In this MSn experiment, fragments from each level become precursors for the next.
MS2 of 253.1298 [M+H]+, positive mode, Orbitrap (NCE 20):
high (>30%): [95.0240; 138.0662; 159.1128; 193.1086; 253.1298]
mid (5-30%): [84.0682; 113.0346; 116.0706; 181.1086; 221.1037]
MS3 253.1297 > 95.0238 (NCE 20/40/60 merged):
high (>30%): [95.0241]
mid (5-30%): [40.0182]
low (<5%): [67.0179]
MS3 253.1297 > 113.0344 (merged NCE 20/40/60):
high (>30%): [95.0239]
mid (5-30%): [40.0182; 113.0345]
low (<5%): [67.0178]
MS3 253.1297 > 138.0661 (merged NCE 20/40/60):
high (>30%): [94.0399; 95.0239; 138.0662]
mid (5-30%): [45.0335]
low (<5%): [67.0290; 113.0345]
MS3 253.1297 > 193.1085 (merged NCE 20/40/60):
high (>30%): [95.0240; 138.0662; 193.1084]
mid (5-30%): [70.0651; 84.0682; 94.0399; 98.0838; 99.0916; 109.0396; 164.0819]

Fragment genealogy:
C11H17N4O3+ -(C7H14N2O2)-> C4H3N2O+
C11H17N4O3+ -(C5H9NO2)-> C6H8N3O+
C11H17N4O3+ -(C2H4O2)-> C9H13N4O+
Provide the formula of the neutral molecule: C11H16N4O3
SMILES: COCC(=O)N1CCN(C(=O)c2ccn[nH]2)CC1
